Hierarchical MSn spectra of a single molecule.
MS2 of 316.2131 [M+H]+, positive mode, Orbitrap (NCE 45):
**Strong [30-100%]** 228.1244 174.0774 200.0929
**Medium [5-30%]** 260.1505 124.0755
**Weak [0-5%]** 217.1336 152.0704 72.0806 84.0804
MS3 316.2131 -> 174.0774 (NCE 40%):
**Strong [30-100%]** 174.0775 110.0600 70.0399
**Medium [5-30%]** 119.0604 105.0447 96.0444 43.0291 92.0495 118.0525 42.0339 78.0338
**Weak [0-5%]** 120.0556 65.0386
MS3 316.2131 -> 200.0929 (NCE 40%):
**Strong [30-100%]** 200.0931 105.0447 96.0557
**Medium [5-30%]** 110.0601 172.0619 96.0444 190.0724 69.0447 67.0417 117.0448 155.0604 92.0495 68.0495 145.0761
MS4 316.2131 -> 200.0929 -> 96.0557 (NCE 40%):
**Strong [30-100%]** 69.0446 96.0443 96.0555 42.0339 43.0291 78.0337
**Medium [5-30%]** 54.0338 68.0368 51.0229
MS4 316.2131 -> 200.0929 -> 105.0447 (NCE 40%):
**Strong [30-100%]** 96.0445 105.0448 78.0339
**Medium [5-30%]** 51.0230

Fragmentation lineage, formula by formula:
C17H26N5O+ -(C9H18O)-> C8H8N5+
C17H26N5O+ -(C7H16O)-> C10H10N5+ -(C4H5N3)-> C6H5N2+
FORMULA	C17H25N5O
SMILES	c1cccc(-c2nnc(N3CCC(OC)CC3)n2CC(C)C)n1
